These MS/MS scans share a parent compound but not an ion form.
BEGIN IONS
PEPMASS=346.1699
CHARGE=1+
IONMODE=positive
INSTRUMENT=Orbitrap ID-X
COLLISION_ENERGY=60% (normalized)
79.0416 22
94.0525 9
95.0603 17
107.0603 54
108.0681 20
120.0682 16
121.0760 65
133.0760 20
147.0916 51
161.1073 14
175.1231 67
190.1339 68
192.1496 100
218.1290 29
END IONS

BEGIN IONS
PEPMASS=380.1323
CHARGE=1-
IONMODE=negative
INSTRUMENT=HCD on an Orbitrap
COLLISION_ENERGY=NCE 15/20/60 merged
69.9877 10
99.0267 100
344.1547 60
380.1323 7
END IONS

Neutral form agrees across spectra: 345.1626 from 346.1699 as [M+H]+; 345.1629 from 380.1323 as [M+Cl]-.
1. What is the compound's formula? C17H23N5OS
2. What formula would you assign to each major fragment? from the [M+Cl]- precursor, 344.1547 C17H22N5OS-
3. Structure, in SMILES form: CCCc1nnsc1C(=O)NCC1CCN(c2ccncc2)CC1
